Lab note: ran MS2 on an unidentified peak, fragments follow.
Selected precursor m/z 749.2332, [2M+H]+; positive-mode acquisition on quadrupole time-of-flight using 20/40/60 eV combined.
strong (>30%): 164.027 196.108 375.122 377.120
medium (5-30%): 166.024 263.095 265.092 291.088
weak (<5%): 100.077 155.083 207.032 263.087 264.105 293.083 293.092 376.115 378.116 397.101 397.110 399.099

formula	C18H19ClN4O3
smiles	c1(Cl)ccc2ccn(CC(=O)N3CC(OC)CC3c3nnc(C)o3)c2c1
name	2-(6-chloro-1H-indol-1-yl)-1-[(2R,4S)-4-methoxy-2-(5-methyl-1,3,4-oxadiazol-2-yl)pyrrolidin-1-yl]ethan-1-one
